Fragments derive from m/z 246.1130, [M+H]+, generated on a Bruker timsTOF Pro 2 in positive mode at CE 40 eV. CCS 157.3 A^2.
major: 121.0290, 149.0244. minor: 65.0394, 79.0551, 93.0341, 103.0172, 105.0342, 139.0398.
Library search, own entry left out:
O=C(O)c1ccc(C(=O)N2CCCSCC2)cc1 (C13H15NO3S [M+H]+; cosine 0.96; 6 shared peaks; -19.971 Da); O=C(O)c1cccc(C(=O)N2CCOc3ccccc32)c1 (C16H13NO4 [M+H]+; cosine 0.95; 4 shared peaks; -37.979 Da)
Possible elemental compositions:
C9H18F3NOS (-1.6 ppm), C14H15NO3 (+2.2 ppm), C11H16FNO4 (-2.5 ppm), C8H16N5O2P (+6.4 ppm), C8H17F2NO5 (-7.2 ppm); 12 CHNOPSFCl formulas within 10 ppm
What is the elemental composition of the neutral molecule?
C14H15NO3
Elucidated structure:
C=C1CCN(C(=O)c2cccc(C(=O)O)c2)CC1
